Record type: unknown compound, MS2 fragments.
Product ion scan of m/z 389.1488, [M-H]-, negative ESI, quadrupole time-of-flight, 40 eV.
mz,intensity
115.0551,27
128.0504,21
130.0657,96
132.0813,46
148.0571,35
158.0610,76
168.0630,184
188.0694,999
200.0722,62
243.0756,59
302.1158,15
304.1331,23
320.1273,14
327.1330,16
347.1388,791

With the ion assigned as [M-H]-, the free molecule has mass 389.1488 + 1.0073 = 390.1561.
Formula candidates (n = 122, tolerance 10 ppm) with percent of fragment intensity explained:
C16H19FN8O3 -0.9 ppm, 99%
C21H21F3N2O2 +1.4 ppm, 100%
C19H18N8O2 +2.1 ppm, 100%
Tie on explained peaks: C21H21F3N2O2 vs C19H18N8O2. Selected C21H21F3N2O2 at +1.4 ppm, RDBE 11.
Subformula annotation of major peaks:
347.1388 C19H18F3N2O-, loss of ketene (C2H2O)
243.0756 C11H10F3N2O-, loss of C10H10O
200.0722 C12H10NO2-, loss of C9H10F3N
188.0694 C9H9F3N-, loss of C12H11NO2
168.0630 C9H8F2N-, loss of C12H12FNO2
158.0610 C10H8NO-, loss of C11H12F3NO
148.0571 C9H7FN-, loss of C12H13F2NO2
132.0813 C9H10N-, loss of C12H10F3NO2
130.0657 C9H8N-, loss of C12H12F3NO2
Annotated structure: 2-acetyl-N-[3-(3,3,3-trifluoropropyl)phenyl]-1,2,3,4-tetrahydroisoquinoline-3-carboxamide (C21H21F3N2O2), CC(=O)N1Cc2ccccc2CC1C(=O)Nc1cccc(CCC(F)(F)F)c1
